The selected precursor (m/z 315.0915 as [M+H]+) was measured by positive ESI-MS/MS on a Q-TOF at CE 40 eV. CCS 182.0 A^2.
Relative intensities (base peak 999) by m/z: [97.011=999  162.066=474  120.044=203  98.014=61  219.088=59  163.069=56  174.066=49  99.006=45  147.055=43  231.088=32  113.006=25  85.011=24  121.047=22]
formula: C15H14N4O2S
smiles: O=C(COc1cccc(-c2nnc[nH]2)c1)NCc1cccs1
